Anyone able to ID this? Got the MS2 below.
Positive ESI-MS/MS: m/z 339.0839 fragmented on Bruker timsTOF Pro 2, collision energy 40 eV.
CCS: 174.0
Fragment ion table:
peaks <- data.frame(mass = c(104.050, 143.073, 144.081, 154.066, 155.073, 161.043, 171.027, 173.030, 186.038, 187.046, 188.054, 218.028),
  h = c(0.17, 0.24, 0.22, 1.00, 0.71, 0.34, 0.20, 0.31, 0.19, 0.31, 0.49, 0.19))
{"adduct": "[M+H]+", "formula": "C15H18N2O3S2", "name": "N-{3-[(morpholin-4-yl)methyl]phenyl}thiophene-2-sulfonamide", "smiles": "O=S(=O)(Nc1cccc(CN2CCOCC2)c1)c1cccs1"}
